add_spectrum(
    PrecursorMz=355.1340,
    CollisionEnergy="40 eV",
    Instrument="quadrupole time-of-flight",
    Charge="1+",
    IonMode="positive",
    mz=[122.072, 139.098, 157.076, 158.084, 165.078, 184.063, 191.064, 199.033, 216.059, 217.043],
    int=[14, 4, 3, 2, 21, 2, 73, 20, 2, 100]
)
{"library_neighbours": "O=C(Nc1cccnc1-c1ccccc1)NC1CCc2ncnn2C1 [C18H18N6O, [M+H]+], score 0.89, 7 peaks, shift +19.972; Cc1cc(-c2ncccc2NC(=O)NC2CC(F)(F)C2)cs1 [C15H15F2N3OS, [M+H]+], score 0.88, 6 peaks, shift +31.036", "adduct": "[M+H]+", "neutral_mass": "354.1263", "formula": "C17H18N6OS", "rdbe": "12", "smiles": "c1(NC(=O)NC2CCc3ncnn3C2)cccnc1-c1csc(C)c1"}
